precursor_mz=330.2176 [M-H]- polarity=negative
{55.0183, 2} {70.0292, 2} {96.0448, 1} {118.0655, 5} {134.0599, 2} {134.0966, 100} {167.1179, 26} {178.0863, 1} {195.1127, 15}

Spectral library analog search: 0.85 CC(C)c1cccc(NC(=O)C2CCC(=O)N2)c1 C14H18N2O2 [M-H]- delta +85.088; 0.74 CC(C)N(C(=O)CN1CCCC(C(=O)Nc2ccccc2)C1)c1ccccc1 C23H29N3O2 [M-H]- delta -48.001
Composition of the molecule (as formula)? C19H29N3O2
Fragment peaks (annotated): 195.1127 C10H15N2O2-, 167.1179 C9H15N2O-, 134.0966 C9H12N-
Q: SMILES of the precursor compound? CC(C)c1ccc(NC(=O)CCC(=O)NCCN2CCCC2)cc1
Which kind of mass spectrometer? Orbitrap ID-X
CE: 60% (normalized)
